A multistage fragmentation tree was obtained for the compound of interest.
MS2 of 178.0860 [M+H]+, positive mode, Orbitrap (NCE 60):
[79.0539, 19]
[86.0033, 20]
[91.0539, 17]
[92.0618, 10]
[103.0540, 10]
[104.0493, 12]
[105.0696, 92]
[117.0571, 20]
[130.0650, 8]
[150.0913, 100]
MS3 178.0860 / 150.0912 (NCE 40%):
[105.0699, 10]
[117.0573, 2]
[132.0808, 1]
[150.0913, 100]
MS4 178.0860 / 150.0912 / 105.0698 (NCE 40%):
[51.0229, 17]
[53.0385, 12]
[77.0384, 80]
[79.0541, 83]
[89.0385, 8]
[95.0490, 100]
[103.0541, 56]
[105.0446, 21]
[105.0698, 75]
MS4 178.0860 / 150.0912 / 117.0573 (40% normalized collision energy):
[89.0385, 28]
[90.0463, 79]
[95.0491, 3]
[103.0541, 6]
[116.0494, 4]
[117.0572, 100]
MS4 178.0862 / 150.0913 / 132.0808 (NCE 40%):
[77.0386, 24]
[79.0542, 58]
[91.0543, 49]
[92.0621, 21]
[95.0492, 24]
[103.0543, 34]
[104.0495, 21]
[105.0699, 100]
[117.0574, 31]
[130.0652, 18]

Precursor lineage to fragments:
C10H12NO2+, minus CO gives C9H12NO+, minus CH3NO gives C8H9+
C10H12NO2+, minus CO gives C9H12NO+, minus CH5O gives C8H7N+
C10H12NO2+, minus CO gives C9H12NO+, minus H2O gives C9H10N+
Formula: C10H11NO2
Smiles: O=C(O)c1cc2c(cn1)CCCC2
